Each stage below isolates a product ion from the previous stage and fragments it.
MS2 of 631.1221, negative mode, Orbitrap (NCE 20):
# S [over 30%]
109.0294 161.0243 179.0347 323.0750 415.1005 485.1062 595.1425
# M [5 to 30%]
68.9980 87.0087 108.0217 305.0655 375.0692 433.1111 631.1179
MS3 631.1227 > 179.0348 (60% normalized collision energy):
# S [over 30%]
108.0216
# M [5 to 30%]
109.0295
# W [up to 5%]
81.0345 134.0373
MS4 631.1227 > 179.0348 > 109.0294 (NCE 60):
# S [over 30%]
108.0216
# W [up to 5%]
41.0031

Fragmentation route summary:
C30H28ClO13- -(C21H21ClO9)-> C9H7O4- -(C3H2O2)-> C6H5O2-
Which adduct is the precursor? [M+Cl]-. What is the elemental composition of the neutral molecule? C30H28O13. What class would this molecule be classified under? Lipids and lipid-like molecules / Saccharolipids. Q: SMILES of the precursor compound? O=C1C=CC(O)(C=CC(=O)OCC2OC(Oc3ccc(O)cc3)C(O)C(OC(=O)C=CC3(O)C=CC(=O)C=C3)C2O)C=C1.
